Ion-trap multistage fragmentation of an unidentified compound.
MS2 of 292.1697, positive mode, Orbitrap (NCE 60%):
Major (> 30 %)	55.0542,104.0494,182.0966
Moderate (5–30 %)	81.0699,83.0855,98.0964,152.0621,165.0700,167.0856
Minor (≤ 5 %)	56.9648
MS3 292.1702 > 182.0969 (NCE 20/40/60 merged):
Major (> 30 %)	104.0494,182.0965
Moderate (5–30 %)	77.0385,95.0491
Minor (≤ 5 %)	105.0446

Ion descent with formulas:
C20H22NO+ -(C7H10O)-> C13H12N+
adduct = [M+H-H2O]+
formula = C20H23NO2
smiles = O=C(NC1CCCCC1)C(O)(c1ccccc1)c1ccccc1
name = Benzenamine, N-cyclohexyl-alpha-hydroxy-alpha-phenyl-
